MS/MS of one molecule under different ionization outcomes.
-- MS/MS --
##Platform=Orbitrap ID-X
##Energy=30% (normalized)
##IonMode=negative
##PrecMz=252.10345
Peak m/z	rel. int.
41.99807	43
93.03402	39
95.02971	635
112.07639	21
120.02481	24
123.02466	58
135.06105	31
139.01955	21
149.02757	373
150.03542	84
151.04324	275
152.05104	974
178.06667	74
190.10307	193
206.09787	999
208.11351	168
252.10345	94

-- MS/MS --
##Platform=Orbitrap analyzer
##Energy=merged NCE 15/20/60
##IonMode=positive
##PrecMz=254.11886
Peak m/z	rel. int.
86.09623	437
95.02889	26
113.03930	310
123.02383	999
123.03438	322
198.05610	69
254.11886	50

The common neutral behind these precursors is 253.1107 from 252.10345 as [M-H]-; 253.1116 from 254.11886 as [M+H]+.
From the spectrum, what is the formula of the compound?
C13H16FNO3
For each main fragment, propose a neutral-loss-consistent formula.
from the [M-H]- precursor, 208.11351 C12H15FNO-; 206.09787 C12H13FNO-; 190.10307 C12H13FN-; 123.02466 C7H4FO-; 95.02971 C6H4F-
Structure, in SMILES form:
CCC(C)N(CC(=O)O)C(=O)c1ccc(F)cc1
